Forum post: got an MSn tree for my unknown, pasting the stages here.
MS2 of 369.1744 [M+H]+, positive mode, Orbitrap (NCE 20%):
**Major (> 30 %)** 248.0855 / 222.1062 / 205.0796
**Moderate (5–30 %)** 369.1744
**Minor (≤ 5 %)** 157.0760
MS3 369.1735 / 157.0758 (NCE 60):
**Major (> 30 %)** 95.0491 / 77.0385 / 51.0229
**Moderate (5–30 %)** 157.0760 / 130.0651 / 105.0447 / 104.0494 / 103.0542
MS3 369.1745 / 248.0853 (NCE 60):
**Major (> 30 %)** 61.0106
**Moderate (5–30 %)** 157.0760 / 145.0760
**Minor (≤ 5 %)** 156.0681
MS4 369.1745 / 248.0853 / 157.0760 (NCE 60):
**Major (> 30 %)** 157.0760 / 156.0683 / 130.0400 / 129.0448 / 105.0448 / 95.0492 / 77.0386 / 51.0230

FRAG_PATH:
C20H25N4OS+, minus C10H16N2OS gives C10H9N2+
C20H25N4OS+, minus C8H11N gives C12H14N3OS+, minus C2H5NOS gives C10H9N2+
Q: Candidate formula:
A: C20H24N4OS
Q: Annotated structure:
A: c1(CCNC(=O)NC(CCSC)c2nc3ccccc3[nH]2)ccccc1
